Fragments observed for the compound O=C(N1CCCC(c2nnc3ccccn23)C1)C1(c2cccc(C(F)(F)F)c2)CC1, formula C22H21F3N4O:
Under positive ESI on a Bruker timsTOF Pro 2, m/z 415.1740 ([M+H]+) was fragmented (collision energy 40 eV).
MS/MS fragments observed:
165.0516: 18 = C10H7F2+
167.0665: 2 = C10H9F2+
174.1027: 2 = C10H12N3+
185.0579: 100 = C10H8F3+
201.1137: 2 = C11H13N4+
203.1296: 6 = C11H15N4+
213.0528: 3 = C11H8F3O+
395.1681: 15 = C22H21F2N4O+
415.1745: 16 = C22H22F3N4O+
Collision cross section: 183.7
